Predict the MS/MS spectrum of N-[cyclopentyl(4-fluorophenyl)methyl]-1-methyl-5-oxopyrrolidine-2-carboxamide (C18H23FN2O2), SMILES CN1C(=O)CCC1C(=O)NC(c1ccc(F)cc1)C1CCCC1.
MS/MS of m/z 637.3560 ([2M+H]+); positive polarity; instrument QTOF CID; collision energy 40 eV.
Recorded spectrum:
177.1078 999
143.0820 567
98.0598 91
CCS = 268.1
